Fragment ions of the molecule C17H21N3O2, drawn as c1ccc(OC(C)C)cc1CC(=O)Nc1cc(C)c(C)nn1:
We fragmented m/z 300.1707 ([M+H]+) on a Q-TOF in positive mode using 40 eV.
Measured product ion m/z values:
77.0390	0.02
79.0547	0.02
81.0576	0.02
107.0494	0.22
124.0873	1.00
149.0964	0.06
150.0665	0.02
Ion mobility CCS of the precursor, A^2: 178.6
